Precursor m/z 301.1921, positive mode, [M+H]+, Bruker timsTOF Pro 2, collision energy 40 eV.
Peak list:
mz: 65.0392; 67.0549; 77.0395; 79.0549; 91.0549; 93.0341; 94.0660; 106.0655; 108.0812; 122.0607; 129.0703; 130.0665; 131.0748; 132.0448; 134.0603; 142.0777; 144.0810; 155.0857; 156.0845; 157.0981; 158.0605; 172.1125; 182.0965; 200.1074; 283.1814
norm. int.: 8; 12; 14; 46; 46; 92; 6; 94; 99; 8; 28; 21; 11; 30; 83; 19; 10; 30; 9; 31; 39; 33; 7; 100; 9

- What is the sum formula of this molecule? C18H24N2O2
- What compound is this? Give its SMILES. O=C(Nc1cccc(CN2CCC(O)CC2)c1)C1CC=CC1
